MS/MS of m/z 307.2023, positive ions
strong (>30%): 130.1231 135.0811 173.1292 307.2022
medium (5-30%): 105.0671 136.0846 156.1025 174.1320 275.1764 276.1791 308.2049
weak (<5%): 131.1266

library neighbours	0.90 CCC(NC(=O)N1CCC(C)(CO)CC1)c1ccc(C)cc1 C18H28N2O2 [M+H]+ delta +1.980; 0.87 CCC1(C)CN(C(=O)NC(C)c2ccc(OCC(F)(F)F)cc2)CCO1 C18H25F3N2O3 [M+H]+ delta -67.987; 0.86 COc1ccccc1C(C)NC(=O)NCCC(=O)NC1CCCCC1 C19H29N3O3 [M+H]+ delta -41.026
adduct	[M+H]+
neutral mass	306.1943
formula	C17H26N2O3
precursor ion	C17H27N2O3+
fragments	275.1764 C16H23N2O2+; 173.1292 C8H17N2O2+; 156.1025 C8H14NO2+; 135.0811 C9H11O+; 130.1231 C7H16NO+
neutral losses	CH4O (methanol) to 275.1764
groups	methoxy, urea, benzene ring, morpholine
smiles	CCC1(C)CN(C(=O)NC(COC)c2ccccc2)CCO1
instrument	Bruker timsTOF Pro 2
collision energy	20 eV
ccs	174.9
